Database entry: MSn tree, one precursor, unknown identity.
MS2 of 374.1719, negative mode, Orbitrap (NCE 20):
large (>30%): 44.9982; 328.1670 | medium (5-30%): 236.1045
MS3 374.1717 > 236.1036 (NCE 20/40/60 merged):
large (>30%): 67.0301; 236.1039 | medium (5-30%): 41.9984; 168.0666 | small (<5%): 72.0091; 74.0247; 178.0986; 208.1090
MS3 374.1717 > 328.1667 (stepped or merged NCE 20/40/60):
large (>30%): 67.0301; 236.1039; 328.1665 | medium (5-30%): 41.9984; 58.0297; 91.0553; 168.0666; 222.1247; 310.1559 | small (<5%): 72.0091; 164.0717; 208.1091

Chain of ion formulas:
C19H24N3O5- -(C8H10O2)-> C11H14N3O3-
C19H24N3O5- -(CH2O2)-> C18H22N3O3-
Question: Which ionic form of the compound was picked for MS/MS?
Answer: [M+HCOO]-
Question: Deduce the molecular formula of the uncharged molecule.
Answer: C18H23N3O3
Question: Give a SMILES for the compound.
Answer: c1ccc(COCC(=O)NC2CC(Cn3ccnc3)CC2O)cc1
